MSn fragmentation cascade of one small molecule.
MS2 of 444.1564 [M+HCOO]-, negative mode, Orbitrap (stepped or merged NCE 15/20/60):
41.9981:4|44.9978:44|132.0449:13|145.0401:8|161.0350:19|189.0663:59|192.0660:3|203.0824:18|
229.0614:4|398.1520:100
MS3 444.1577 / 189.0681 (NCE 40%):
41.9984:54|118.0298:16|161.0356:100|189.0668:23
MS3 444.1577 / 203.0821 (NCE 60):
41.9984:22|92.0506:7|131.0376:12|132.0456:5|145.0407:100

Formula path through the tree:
C22H23FN3O6-, minus C11H12FNO4 gives C11H11N2O2-
FORMULA	C21H22FN3O4
SMILES	CCn1c(=O)c2ccccc2n(CC(=O)NC(C)c2cc(F)ccc2OC)c1=O
